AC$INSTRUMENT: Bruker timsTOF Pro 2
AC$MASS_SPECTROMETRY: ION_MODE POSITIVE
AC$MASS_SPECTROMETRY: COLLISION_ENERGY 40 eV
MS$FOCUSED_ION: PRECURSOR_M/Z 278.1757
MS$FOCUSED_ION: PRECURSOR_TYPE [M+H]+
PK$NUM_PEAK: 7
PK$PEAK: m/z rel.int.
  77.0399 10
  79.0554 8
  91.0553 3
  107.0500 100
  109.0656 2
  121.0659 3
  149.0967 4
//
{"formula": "C16H23NO3", "groups": "carboxylic acid, tertiary amine, benzene ring, pyrrolidine", "smiles": "CC(C)Oc1ccccc1CN1CC(C)C(C(=O)O)C1"}
